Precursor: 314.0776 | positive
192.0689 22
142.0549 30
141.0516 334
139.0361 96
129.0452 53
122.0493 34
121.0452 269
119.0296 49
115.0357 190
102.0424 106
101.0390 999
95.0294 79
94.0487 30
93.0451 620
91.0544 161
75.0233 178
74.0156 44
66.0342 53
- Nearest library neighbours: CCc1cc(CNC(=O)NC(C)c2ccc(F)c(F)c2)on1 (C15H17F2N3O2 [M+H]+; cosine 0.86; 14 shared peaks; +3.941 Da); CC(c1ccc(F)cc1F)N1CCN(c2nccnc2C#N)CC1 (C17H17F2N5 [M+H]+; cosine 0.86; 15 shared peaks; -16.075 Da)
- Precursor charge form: [M+H]+
- Determine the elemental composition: C13H13F2N3O2S
- Precursor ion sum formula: C13H14F2N3O2S+
- Groups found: sulfonamide; benzene ring; pyridine; aryl fluoride
- Compound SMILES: CC(Nc1ncccc1S(N)(=O)=O)c1ccc(F)c(F)c1
- Which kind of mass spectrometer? Bruker timsTOF Pro 2
- Collision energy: 60 eV
- CCS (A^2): 166.7
